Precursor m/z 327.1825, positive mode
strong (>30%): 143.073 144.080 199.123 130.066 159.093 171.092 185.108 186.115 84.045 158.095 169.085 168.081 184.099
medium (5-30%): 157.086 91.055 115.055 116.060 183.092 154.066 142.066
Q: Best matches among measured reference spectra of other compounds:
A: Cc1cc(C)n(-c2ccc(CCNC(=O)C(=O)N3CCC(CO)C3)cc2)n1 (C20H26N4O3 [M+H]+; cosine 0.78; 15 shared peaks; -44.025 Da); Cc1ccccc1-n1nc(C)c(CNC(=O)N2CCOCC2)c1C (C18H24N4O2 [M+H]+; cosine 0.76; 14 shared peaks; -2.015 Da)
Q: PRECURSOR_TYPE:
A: [M+H]+
Q: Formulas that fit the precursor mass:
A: C9H24FN8O2P (+2.6 ppm), C18H22N4O2 (+2.9 ppm), C14H30O6S (-3.3 ppm), C18H30OS2 (+4.3 ppm), C15H32ClO3P (-7.8 ppm); 32 CHNOPSFCl formulas within 10 ppm
Q: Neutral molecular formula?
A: C18H22N4O2
Q: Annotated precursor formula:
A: C18H23N4O2+
Q: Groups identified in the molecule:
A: amide, lactam, benzene ring, pyrazole
Q: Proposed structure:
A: Cc1cc(C)n(-c2ccc(CCNC(=O)C3CCC(=O)N3)cc2)n1
Q: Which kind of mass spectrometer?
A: Bruker timsTOF Pro 2
Q: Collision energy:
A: 60 eV
Q: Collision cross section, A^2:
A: 171.7
